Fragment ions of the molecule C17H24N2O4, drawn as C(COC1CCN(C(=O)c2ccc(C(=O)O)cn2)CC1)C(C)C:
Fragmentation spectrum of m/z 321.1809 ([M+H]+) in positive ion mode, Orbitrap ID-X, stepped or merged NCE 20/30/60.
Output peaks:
#m/z (Th) | Abundance % | assignment
67.0541 | 5 | C5H7+
78.0340 | 3 | C5H4N+
112.0396 | 2 | 
113.1077 | 2 | 
140.0345 | 100 | 
141.1384 | 8 | 
168.0292 | 20 | 
179.0450 | 27 | C8H7N2O3+
233.0921 | 51 | C12H13N2O3+
321.1800 | 6 | C17H25N2O4+
